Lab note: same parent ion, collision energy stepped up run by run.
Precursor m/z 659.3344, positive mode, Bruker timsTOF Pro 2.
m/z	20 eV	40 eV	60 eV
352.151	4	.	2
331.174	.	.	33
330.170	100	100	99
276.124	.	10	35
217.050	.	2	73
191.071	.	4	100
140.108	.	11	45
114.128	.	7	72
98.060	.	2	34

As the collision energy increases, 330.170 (C19H24NO4+) gives way to 191.071 (C11H11O3+) as the dominant ion.
Ion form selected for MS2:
[2M+H]+
Interpreted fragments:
330.170 C19H24NO4+, 276.124 C15H18NO4+, 217.050 C12H9O4+, 191.071 C11H11O3+, 140.108 C8H14NO+, 114.128 C7H16N+, 98.060 C5H8NO+
Q: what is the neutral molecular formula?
C19H23NO4
Write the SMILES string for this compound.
C(C)CN(CC1CC1)C(=O)Cc1cc(=O)oc2cc(OC)ccc12
